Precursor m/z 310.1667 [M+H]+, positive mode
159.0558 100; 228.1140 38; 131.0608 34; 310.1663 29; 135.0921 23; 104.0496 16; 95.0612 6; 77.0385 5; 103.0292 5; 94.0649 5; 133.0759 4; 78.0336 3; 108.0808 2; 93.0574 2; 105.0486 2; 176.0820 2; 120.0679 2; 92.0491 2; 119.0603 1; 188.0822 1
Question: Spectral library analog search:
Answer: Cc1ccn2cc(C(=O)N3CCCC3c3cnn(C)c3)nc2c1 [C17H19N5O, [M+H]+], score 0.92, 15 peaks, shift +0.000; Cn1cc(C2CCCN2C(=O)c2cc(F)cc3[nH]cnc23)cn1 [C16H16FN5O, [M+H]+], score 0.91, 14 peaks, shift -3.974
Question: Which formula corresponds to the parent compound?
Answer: C17H19N5O
Question: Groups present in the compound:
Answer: amide; pyridine; pyrrolidine; imidazole; pyrazole
Question: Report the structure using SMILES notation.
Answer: c1nn(C)cc1C1CCCN1C(=O)c1cn2c(C)cccc2n1
Question: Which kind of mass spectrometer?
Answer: Bruker timsTOF Pro 2
Question: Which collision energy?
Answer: stepped 20/40/60 eV
Question: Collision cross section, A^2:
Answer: 171.8
